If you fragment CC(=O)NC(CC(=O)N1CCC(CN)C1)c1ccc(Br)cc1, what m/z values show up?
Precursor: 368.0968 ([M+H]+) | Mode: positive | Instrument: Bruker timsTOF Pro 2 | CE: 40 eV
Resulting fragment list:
m/e: 84.0812; 101.1078; 127.0873; 143.1184; 168.9654; 180.9649; 183.9761; 208.9604; 225.9871
rel. int.: 123; 248; 337; 75; 117; 170; 960; 1000; 164
